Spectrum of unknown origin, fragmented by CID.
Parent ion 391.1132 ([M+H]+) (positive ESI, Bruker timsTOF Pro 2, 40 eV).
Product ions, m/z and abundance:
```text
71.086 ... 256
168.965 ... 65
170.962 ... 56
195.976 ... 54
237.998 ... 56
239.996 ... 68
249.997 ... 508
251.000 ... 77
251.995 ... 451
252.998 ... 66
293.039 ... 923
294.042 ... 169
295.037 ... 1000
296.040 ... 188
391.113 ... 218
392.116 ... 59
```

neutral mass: 390.1055
precursor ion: C18H24BrN4O+
fragments: 293.039 C12H14BrN4+, 249.997 C10H9BrN3+, 71.086 C5H11+
formula: C18H23BrN4O
rdbe: 9
groups: amide; benzene ring; aryl bromide
smiles: CCC(CC)C(=O)N1CCn2c(Cc3cccc(Br)c3)nnc2C1
